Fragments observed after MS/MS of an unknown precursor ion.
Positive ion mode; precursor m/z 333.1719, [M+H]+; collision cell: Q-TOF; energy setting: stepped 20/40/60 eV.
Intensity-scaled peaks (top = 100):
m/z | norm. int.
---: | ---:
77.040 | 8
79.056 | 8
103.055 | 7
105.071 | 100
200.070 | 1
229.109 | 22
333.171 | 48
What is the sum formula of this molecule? C20H20N4O
Enter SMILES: CCCc1nc2c3ccccc3n(Cc3ccc(C)cc3)c(=O)n2n1
